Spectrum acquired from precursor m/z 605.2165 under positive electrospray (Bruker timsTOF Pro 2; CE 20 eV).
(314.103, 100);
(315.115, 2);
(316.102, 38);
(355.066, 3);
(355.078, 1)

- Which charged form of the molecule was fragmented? [2M+Na]+
- From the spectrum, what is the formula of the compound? C15H18ClN3O
- What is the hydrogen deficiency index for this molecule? 8
